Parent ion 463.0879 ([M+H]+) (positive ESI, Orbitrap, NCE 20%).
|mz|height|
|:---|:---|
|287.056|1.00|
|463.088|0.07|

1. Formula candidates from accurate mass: C14H23F5O7S2 (+0.2 ppm), C18H24ClF4O3PS (-0.5 ppm), C21H18O12 (+1.7 ppm), C16H25Cl2FN2O6S (+2.6 ppm), C13H23ClN4O10S (-3.7 ppm); 211 CHNOPSFCl formulas within 5 ppm
2. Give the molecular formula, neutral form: C21H18O12
3. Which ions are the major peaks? 287.056 C15H11O6+
4. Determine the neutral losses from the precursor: C6H8O6 (an anhydro-hexuronic acid) to 287.056
5. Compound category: Flavonoid glycosides
6. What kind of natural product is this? Shikimates and Phenylpropanoids / Flavonoids
7. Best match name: Luteolin-7-glucuronide
8. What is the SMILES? O=C(O)C1OC(Oc2cc(O)c3c(=O)cc(-c4ccc(O)c(O)c4)oc3c2)C(O)C(O)C1O
